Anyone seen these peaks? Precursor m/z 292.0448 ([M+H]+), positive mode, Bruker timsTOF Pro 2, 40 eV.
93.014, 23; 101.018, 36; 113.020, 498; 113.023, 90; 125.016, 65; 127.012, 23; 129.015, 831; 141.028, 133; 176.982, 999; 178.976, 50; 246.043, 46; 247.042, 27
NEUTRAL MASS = 291.0377
FORMULA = C11H11F2NO4S
PRECURSOR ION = C11H12F2NO4S+
SMILES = O=C(O)C1CCCN1S(=O)(=O)c1c(F)cccc1F
